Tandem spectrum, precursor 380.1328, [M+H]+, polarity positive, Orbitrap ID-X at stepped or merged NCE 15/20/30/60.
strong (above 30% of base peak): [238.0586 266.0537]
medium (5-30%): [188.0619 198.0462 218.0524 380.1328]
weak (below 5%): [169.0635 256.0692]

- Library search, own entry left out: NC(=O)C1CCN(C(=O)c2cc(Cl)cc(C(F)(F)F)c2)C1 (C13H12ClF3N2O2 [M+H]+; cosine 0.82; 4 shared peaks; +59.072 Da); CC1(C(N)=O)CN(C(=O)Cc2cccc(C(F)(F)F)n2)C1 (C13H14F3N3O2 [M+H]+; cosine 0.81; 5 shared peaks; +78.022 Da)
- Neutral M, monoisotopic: 379.1256
- Possible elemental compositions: C17H16F3N5O2 (-0.2 ppm), C19H20ClF2N3O (-2.0 ppm), C12H26ClNO10 (+2.6 ppm); 56 CHNOPSFCl formulas within 5 ppm
- Empirical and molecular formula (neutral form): C17H16F3N5O2
- Which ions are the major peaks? 266.0537 C12H7F3N3O+, 238.0586 C11H7F3N3+, 218.0524 C11H6F2N3+, 198.0462 C11H5FN3+, 169.0635 C10H7N3+
- Ring/double-bond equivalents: 11
- 2D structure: C1C(=O)NCC1CNC(=O)c1cccc(Nc2nccc(C(F)(F)F)n2)c1
